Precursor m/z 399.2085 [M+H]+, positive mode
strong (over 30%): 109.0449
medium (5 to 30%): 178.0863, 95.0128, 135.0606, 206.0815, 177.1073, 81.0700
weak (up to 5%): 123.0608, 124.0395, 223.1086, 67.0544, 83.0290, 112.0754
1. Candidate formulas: C23H27FN2O3 (+1.6 ppm), C20H34ClF3S (-2.4 ppm), C11H27F5N8S (+3.2 ppm); 80 CHNOPSFCl formulas within 10 ppm
2. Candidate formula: C23H27FN2O3
3. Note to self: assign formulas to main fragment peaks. 206.0815 C11H12NO3+; 178.0863 C10H12NO2+; 177.1073 C12H14F+; 135.0606 C9H8F+; 123.0608 C8H8F+; 109.0449 C7H6F+; 95.0128 C5H3O2+; 81.0700 C6H9+
4. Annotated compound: N-[cyclopentyl(2-fluorophenyl)methyl]-1-(furan-2-carbonyl)piperidine-4-carboxamide
5. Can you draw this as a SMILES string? O=C(NC(c1ccccc1F)C1CCCC1)C1CCN(C(=O)c2ccco2)CC1
6. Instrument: Bruker timsTOF Pro 2
7. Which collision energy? 40 eV
8. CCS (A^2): 195.1
